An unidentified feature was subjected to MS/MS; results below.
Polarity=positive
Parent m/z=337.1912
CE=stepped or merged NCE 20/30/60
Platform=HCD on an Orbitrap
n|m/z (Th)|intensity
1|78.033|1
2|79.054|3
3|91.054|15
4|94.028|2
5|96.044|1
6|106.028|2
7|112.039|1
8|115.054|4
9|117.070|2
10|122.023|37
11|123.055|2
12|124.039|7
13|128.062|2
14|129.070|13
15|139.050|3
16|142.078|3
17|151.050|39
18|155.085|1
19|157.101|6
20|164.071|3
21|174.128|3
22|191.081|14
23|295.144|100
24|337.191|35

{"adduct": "[M+H]+", "formula": "C21H24N2O2", "smiles": "c1ccccc1C1CC2(C1)CN(C(=O)c1ccc(OC(C)C)nc1)C2"}
